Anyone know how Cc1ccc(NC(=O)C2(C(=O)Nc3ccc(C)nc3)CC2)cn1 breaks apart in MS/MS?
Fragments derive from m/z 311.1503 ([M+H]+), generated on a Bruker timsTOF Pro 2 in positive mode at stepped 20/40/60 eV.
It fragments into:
(92.0499,2) = C6H6N+
(109.0766,9) = C6H9N2+
(119.0247,3) = C6H3N2O+
(135.0558,100) = C7H7N2O+
(203.0824,13) = C11H11N2O2+
(311.1516,44) = C17H19N4O2+
